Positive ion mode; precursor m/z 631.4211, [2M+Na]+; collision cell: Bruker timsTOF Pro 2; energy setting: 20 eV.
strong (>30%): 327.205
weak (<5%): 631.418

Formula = C18H28N2O2
Fragments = 327.205 C18H28N2NaO2+
